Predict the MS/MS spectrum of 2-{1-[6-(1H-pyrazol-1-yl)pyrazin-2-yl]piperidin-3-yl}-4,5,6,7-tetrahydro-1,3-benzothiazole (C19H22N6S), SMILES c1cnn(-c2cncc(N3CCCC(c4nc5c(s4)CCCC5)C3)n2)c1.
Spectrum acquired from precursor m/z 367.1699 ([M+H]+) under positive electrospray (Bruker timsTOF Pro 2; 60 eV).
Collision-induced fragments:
191.0765 = 100 / 228.1250 = 83 / 206.1003 = 78 / 166.0690 = 74 / 178.0689 = 70 / 190.0691 = 67 / 188.0937 = 57 / 152.0535 = 48
Ion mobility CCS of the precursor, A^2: 182.1
